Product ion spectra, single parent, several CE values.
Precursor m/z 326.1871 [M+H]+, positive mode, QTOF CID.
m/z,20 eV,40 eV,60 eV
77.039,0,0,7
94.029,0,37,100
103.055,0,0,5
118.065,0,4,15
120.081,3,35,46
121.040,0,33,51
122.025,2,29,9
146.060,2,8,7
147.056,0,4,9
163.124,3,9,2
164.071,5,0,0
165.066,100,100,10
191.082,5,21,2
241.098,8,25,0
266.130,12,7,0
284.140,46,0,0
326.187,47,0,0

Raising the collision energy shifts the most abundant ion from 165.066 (C8H9N2O2+) to 94.029 (C5H4NO+).
Question: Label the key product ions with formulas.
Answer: 284.140 C16H18N3O2+, 266.130 C16H16N3O+, 191.082 C10H11N2O2+, 165.066 C8H9N2O2+, 122.025 C6H4NO2+, 121.040 C6H5N2O+, 120.081 C8H10N+, 118.065 C8H8N+
Question: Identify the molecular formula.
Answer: C19H23N3O2
Question: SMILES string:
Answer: CC(C)Oc1cccnc1C(=O)N1CCN(c2ccccc2)CC1
